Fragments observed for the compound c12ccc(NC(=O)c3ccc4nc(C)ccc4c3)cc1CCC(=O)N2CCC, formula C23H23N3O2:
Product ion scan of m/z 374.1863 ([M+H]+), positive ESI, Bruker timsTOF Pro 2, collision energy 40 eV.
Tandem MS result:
142.0660/0.06[C10H8N+]  143.0739/0.30[C10H9N+]  161.0724/0.02[C9H9N2O+]  170.0611/0.64[C11H8NO+]  290.1290/0.02[C18H16N3O+]  314.1293/0.03[C20H16N3O+]  330.1241/0.03[C20H16N3O2+]  332.1396/1.00[C20H18N3O2+]  374.1870/1.00[C23H24N3O2+]
